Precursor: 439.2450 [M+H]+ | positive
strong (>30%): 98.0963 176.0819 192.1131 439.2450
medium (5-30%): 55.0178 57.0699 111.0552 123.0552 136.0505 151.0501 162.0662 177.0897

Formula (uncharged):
C23H30N6O3
Composition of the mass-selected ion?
C23H31N6O3+
Assign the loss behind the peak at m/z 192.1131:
C13H17N3O2
SMILES:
Cc1cc(=O)n(CC(=O)N2CCC(COc3ccc4nc(C(C)(C)C)cn4n3)CC2)cn1
Instrument:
Orbitrap ID-X, MSn scans merged into one pseudo-MS2
Collision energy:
stepped or merged NCE 20/40/45/60
